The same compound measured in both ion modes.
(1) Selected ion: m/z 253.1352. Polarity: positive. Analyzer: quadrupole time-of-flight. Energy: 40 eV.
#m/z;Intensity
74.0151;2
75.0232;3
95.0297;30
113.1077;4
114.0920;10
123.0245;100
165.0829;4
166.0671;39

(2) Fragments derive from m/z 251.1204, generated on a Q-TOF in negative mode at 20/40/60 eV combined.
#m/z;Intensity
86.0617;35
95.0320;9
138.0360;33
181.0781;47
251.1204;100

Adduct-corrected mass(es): 252.1279 from 253.1352 as [M+H]+; 252.1277 from 251.1204 as [M-H]-.
Formula	C13H17FN2O2
Fragments	from the [M+H]+ precursor, 166.0671 C9H9FNO+; 165.0829 C9H10FN2+; 123.0245 C7H4FO+; 114.0920 C6H12NO+; 95.0297 C6H4F+
Smiles	CC(C)C(=O)NCCNC(=O)c1ccc(F)cc1
